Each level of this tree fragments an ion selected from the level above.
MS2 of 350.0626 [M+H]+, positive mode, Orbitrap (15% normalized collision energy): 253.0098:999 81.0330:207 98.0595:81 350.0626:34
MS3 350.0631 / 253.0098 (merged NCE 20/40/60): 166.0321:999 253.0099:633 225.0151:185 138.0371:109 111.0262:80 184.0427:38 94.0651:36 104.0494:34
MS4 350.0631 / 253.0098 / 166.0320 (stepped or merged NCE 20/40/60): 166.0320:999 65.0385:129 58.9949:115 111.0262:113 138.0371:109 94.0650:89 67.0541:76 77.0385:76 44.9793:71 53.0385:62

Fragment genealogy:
C15H16N3O3S2+, minus C5H7NO gives C10H9N2O2S2+
Question: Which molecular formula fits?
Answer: C15H15N3O3S2
Question: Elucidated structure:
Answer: Cc1sc2nc(SCC(=O)NCc3ccco3)[nH]c(=O)c2c1C
Question: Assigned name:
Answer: 2-[(5,6-dimethyl-4-oxo-3,4-dihydrothieno[2,3-d]pyrimidin-2-yl)sulfanyl]-N-(2-furylmethyl)acetamide
